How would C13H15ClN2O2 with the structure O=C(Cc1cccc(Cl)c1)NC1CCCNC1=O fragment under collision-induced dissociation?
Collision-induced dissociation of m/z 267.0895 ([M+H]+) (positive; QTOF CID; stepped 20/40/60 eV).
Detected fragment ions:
m/e	intensity	label
70.0651	0.52	C4H8N+
89.0383	0.08	C7H5+
97.0762	0.08	C5H9N2+
98.0605	0.03	C5H8NO+
99.0000	0.04
99.0680	0.03	C5H9NO+
115.0869	1.00	C5H11N2O+
125.0156	0.45	C7H6Cl+
221.0852	0.04	C12H14ClN2+
249.0797	0.07	C13H14ClN2O+
267.0899	0.07	C13H16ClN2O2+
Ion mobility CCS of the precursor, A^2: 159.4
